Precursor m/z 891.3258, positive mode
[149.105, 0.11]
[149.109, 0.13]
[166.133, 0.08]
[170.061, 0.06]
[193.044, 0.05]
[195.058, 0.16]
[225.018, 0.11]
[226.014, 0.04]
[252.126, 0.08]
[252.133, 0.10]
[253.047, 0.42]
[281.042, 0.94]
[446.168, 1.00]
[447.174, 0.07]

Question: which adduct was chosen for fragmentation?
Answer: [2M+H]+
Question: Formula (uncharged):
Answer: C21H27N5O2S2
Question: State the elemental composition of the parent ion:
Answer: C42H55N10O4S4+
Question: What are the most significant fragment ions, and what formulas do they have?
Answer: 446.168 C21H28N5O2S2+; 253.047 C11H13N2OS2+; 193.044 C9H9N2OS+; 166.133 C9H16N3+
Question: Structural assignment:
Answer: Cc1sc2nc(CSC(C)C(=O)N3CCCCC3c3cnn(C)c3)[nH]c(=O)c2c1C
Question: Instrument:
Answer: Bruker timsTOF Pro 2
Question: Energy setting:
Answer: 60 eV
Question: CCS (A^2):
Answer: 291.5
